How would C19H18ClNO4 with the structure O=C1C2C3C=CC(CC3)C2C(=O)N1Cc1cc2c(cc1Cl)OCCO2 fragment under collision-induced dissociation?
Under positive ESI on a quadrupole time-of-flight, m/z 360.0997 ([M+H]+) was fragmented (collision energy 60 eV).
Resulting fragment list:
# Tall
157.0057 183.0214
# Medium
75.0238 91.0548 110.0244 111.0001 127.0316 138.9954 155.0264 165.0109
# Short
74.0158 102.0466
CCS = 176.6
